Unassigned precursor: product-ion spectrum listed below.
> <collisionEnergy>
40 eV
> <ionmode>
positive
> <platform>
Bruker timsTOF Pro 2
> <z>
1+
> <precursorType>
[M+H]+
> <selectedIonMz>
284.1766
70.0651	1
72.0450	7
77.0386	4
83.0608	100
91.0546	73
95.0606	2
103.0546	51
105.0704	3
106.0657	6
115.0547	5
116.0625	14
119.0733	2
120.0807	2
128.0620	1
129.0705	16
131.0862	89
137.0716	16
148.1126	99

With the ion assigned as [M+H]+, the free molecule has mass 284.1766 - 1.0073 = 283.1693.
Accurate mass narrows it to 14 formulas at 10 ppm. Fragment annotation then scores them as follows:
C14H22FN3O2 -1.0 ppm, 95%
C17H21N3O +3.0 ppm, 99%
C10H18FN9 +8.5 ppm, 95%
Scoring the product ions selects C17H21N3O (mass error +3.0 ppm, RDBE 9).
Going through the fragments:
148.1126 C10H14N+, loss of C7H8N2O
131.0862 C10H11+, loss of C7H11N3O
103.0546 C8H7+, loss of C9H15N3O
91.0546 C7H7+, loss of C10H15N3O
83.0608 C4H7N2+, loss of C13H15NO
Rough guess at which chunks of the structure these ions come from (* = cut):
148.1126 *NCC1(c2ccccc2)CC1
131.0862 *CC1(c2ccccc2)CC1
83.0608 *n1cc(C)cn1
It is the C17H21N3O compound drawn as Cc1cnn(CCC(=O)NCC2(c3ccccc3)CC2)c1.
